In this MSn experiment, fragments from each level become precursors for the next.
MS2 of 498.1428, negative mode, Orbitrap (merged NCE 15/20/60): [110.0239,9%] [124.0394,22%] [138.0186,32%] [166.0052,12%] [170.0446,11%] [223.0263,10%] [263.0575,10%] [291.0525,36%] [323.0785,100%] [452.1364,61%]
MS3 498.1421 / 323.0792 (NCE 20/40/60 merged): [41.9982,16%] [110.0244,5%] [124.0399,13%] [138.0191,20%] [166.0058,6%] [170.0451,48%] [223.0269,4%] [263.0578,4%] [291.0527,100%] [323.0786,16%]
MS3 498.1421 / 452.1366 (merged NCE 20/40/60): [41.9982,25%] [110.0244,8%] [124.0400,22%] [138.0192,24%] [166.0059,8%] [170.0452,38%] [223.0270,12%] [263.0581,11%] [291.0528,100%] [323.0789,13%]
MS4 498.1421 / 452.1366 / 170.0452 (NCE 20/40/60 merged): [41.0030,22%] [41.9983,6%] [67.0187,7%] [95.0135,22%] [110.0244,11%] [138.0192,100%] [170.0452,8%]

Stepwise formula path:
C25H25ClN3O6-, minus C10H9NO2 gives C15H16ClN2O4-
C25H25ClN3O6-, minus CH2O2 gives C24H23ClN3O4-, minus C17H15ClN2 gives C7H8NO4-
ADDUCT: [M+HCOO]-
FORMULA: C24H24ClN3O4
SMILES: COC(=O)C(Cc1c[nH]c2ccccc12)NC(=O)C1CC(=O)N(Cc2ccc(Cl)cc2)C1
